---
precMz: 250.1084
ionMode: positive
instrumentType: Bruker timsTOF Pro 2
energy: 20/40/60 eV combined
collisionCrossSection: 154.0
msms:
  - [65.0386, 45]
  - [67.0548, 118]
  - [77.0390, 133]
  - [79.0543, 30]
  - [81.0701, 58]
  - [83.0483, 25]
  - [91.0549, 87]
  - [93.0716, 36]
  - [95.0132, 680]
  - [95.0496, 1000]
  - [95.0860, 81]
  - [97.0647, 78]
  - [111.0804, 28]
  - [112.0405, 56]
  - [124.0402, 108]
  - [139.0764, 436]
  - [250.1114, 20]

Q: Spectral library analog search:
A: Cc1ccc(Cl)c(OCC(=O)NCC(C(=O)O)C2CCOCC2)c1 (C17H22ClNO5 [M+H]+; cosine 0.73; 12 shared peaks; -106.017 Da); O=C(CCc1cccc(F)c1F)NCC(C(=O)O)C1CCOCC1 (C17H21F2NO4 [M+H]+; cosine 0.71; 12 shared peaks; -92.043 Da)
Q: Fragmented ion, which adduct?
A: [M+H-H2O]+
Q: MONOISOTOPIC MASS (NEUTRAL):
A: 267.1107
Q: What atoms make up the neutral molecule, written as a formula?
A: C13H17NO5
Q: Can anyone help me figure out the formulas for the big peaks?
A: 139.0764 C8H11O2+; 95.0496 C6H7O+; 95.0132 C5H3O2+; 77.0390 C6H5+; 67.0548 C5H7+
Q: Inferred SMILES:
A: O=C(NCC(C(=O)O)C1CCOCC1)c1ccco1
